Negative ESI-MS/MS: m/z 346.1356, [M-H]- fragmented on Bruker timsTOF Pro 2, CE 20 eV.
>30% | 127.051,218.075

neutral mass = 347.1416
formula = C16H21N5O2S
precursor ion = C16H20N5O2S-
groups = amide, urea, benzene ring
smiles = C(NC(=O)Nc1nnc(C(C)(C)c2ccccc2)s1)C(=O)NCC
